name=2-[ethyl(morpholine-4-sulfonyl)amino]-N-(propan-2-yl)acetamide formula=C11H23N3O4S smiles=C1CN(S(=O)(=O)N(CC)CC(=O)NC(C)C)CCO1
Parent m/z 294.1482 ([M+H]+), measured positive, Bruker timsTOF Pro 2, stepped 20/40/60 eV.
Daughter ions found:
5-30%: m/z 88.0759 [C4H10NO+]; 109.9912; 122.0275 [C3H8NO2S+]; 137.0383; 138.0235 [C3H8NO3S+]; 165.0336 [C4H9N2O3S+]; 179.0856 [C6H15N2O2S+]
>30%: m/z 207.0805 [C7H15N2O3S+]
